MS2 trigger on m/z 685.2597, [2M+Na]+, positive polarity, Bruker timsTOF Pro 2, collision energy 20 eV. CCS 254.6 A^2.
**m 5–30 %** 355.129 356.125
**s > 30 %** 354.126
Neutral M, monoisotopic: 331.1354
Neutral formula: C17H21N3O2S
Which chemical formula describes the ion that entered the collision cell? C34H42N6NaO4S2+
